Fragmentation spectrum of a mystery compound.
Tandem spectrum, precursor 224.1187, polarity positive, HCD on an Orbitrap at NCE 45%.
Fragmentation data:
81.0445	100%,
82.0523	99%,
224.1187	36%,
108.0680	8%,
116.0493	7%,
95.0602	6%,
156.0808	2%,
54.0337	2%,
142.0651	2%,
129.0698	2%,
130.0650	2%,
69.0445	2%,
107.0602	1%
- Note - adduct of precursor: [M+H]+
- Fragment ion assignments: 108.0680 C6H8N2+, 82.0523 C4H6N2+, 81.0445 C4H5N2+
- Mass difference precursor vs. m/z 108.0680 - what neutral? C8H6N
- Formula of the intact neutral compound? C14H13N3
- Rings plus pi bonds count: 10
- Structure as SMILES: N#Cc1ccc(C2CCCc3cncn32)cc1
- Name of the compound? Fadrozole
